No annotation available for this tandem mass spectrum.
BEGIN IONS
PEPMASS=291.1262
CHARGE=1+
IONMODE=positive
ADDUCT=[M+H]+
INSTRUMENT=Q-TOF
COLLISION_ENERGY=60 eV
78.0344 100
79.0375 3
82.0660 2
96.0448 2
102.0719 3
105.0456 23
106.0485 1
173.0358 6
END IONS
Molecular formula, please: C14H15FN4O2. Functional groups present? amide; secondary amine; pyridine; pyrrolidine; pyrimidine. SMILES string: O=C(NCC1CC(F)CN1)c1cnc2ccccn2c1=O.
